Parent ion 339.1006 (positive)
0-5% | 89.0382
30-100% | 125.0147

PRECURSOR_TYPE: [M+H]+. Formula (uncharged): C18H15ClN4O. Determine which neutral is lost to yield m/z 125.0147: C11H10N4O. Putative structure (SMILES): N#Cc1c2n(c3c(=O)n(Cc4ccccc4Cl)cnc13)CCCC2. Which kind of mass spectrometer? Orbitrap ID-X. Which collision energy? NCE 60.
